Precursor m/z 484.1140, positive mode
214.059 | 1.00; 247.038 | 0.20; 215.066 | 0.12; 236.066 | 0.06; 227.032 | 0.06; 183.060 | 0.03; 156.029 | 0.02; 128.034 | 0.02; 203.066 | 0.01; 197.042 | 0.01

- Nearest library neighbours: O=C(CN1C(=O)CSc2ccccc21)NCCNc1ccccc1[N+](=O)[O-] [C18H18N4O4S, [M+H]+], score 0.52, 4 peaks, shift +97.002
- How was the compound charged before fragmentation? [M+H]+
- Deduce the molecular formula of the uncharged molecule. C24H19F2N3O4S
- Main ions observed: 247.038 C14H9F2S+, 227.032 C14H8FS+, 183.060 C13H8F+
- Write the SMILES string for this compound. O=C1c2c(O)c(=O)ccn2N(C2c3ccccc3SCc3c2ccc(F)c3F)C2COCCN12
- Give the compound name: Baloxavir
- Instrument: Orbitrap ID-X
- Collision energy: 60% (normalized)
